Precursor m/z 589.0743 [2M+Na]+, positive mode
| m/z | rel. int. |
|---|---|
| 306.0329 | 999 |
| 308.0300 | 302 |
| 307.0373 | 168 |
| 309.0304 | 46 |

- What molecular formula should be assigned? C13H14ClNO2S
- What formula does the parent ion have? C26H28Cl2N2NaO4S2+
- Instrument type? Bruker timsTOF Pro 2
- Collision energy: 20 eV
- CCS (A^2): 228.6
